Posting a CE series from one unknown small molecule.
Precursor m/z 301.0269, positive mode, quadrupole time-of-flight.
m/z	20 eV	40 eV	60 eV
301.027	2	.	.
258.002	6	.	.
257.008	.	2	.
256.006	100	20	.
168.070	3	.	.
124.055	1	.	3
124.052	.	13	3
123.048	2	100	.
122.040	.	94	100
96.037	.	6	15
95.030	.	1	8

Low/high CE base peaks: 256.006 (C8H6F4NO2S+) / 122.040 (C7H5FN+).
- Ion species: [M+H]+
- Assign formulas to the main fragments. 256.006 C8H6F4NO2S+, 123.048 C7H6FN+, 122.040 C7H5FN+, 96.037 C6H5F+
- Anyone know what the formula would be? C9H8F4N2O3S
- Candidate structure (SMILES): NC(=O)CNc1ccc(F)cc1S(=O)(=O)C(F)(F)F
